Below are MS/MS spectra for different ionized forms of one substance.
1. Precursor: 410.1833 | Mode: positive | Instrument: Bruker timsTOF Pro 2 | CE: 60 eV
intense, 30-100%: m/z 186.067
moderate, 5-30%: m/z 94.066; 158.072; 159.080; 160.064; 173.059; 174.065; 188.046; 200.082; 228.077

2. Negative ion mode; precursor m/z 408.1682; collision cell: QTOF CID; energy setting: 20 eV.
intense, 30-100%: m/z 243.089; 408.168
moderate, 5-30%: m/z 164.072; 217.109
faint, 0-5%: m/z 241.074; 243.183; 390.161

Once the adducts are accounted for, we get 409.1760 from 410.1833 as [M+H]+, 409.1755 from 408.1682 as [M-H]-.
Which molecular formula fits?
C21H23N5O4
Note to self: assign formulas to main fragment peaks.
from the [M-H]- precursor, 243.089 C12H11N4O2-, 217.109 C11H13N4O-, 164.072 C9H10NO2-
Predicted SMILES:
COC(=O)c1ccc(C)c(NC(=O)CCc2c(C)nc3c(C(N)=O)cnn3c2C)c1
